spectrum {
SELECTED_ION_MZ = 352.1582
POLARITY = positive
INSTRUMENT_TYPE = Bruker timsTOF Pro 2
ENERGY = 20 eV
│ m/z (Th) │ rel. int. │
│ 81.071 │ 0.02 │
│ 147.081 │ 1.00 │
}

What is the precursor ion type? [M+H]+. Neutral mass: 351.1504. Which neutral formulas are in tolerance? C18H25NO4S (+1.4 ppm), C21H22ClN3 (+2.0 ppm), C12H26N5O3PS (+4.3 ppm), C11H22FN7O3S (+5.8 ppm); 52 CHNOPSFCl formulas within 10 ppm. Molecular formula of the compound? C18H25NO4S. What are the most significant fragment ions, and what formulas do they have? 147.081 C10H11O+. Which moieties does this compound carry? sulfonamide, benzene ring. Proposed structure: O=S(=O)(CCc1ccc2c(c1)CCO2)N1CCOCC2(CCC2)C1.
